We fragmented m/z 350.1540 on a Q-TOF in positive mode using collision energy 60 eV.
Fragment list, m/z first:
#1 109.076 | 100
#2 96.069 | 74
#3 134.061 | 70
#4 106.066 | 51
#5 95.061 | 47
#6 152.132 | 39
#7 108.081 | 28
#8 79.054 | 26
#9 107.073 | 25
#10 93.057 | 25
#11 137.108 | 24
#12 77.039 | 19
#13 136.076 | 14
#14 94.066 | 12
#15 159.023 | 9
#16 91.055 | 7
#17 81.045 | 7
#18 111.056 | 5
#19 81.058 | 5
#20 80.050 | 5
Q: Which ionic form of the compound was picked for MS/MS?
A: [M+H]+
Q: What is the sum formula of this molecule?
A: C17H23N3O3S
Q: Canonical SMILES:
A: Cc1nn(CC(C)C)c(C)c1S(=O)(=O)Nc1ccc2c(c1)COC2
